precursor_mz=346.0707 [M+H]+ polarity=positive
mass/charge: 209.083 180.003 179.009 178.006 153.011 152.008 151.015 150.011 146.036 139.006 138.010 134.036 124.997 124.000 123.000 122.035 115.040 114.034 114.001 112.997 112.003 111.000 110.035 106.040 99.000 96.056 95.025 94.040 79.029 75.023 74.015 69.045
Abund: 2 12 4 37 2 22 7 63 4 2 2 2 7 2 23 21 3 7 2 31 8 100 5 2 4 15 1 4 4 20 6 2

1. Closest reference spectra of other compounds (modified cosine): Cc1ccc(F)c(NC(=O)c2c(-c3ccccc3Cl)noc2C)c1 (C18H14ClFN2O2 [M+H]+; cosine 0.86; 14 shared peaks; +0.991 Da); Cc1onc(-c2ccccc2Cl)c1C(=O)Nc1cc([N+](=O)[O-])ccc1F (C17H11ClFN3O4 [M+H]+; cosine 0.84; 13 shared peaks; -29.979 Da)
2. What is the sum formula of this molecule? C15H12ClN5O3
3. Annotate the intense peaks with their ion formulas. 178.006 C9H5ClNO+, 150.011 C8H5ClN+, 111.000 C6H4Cl+
4. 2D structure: NC(=O)Cn1ccc(NC(=O)c2cc(-c3cccc(Cl)c3)no2)n1
5. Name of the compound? N-[1-(carbamoylmethyl)-1H-pyrazol-3-yl]-3-(3-chlorophenyl)-1,2-oxazole-5-carboxamide
6. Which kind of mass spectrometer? Bruker timsTOF Pro 2
7. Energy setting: 60 eV
8. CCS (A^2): 187.7
